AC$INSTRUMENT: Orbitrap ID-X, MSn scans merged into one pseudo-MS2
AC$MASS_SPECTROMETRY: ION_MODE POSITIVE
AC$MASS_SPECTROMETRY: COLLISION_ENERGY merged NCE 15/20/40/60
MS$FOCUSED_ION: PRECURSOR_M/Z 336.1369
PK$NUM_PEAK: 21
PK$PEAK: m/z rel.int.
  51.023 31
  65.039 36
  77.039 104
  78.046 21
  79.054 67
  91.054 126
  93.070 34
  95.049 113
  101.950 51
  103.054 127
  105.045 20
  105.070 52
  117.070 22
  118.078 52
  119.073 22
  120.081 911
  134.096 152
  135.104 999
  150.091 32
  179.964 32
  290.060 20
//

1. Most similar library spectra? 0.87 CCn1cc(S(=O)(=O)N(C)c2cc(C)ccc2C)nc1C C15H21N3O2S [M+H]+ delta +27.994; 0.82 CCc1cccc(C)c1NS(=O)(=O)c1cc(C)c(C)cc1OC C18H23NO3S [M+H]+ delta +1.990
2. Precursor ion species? [M+H]+
3. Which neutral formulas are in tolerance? C17H14FN7 (+0.5 ppm), C15H23ClFNO4 (-1.0 ppm), C13H19F2N3O5 (+1.0 ppm), C14H23F2N3S2 (-1.6 ppm), C16H21N3O3S (-2.2 ppm); 31 CHNOPSFCl formulas within 5 ppm
4. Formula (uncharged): C16H21N3O3S
5. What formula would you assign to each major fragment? 135.104 C9H13N+, 134.096 C9H12N+, 120.081 C8H10N+, 103.054 C8H7+, 91.054 C7H7+
6. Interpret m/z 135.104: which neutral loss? C7H9N2O3S
7. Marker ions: 77.039 = phenyl
8. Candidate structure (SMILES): c1(C)c(C)cccc1N(C)S(=O)(=O)c1cc(C(=O)NC)n(C)c1
